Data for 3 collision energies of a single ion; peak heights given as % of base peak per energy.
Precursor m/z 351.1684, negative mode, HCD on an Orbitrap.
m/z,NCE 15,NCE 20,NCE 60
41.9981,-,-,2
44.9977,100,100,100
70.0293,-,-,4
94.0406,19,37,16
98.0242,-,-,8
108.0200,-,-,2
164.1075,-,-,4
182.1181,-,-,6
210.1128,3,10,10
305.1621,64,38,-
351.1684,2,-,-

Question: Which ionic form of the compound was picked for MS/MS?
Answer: [M+HCOO]-
Question: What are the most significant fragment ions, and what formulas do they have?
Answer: 305.1621 C15H21N4O3-, 210.1128 C11H16NO3-, 94.0406 C4H4N3-
Question: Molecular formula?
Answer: C15H22N4O3
Question: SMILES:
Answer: O=C(NC1CCC(CO)CC1)C1CC(=O)N(c2cn[nH]c2)C1
